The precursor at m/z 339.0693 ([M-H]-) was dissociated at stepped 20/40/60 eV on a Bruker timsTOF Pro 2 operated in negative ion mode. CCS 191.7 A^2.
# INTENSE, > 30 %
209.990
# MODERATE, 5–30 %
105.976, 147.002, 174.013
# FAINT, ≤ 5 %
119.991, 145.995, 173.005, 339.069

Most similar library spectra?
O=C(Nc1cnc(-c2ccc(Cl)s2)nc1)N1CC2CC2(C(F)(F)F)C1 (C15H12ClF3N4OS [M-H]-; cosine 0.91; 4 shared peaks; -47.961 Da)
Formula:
C14H17ClN4O2S
Fragment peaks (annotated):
209.990 C8H5ClN3S-; 174.013 C8H4N3S-
Canonical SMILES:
c1nc(-c2ccc(Cl)s2)ncc1NC(=O)NC(C)C(C)(C)O
